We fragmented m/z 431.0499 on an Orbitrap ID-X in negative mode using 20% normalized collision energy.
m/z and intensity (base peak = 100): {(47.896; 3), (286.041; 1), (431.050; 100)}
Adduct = [M-H]-
Formula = C18H14ClFN6O2S
Groups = aniline nitrogen; sulfonamide; benzene ring; pyrazole; aryl fluoride; aryl chloride
Smiles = Cn1cc(S(=O)(=O)Nc2nc3ccccc3nc2Nc2ccc(F)c(Cl)c2)cn1
